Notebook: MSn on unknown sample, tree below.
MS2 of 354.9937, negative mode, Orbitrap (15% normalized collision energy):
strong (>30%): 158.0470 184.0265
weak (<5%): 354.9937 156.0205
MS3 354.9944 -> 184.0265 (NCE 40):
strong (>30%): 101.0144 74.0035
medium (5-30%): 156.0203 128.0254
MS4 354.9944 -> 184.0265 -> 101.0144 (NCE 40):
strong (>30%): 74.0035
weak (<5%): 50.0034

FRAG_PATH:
C14H8BrN6O- -(C6H6BrN)-> C8H2N5O- -(C2HN3O)-> C6HN2-
Adduct: [M-H]-
Formula: C14H9BrN6O
Class: Benzenoids > Benzene and substituted derivatives > N-phenylureas
Smiles: N#Cc1ccc(NC(=O)Nc2ccccc2Br)c2n[nH]nc12
